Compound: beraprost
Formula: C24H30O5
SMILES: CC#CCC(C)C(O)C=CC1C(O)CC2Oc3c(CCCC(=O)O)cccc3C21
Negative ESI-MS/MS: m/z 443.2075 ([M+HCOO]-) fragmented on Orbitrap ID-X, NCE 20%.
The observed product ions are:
 ProductMz          I        ion
  269.1170         21  C17H17O3-
  287.1276          5  C17H19O4-
  361.1791         14  C24H25O3-
  379.1895          3  C24H27O4-
  397.2001        100  C24H29O5-
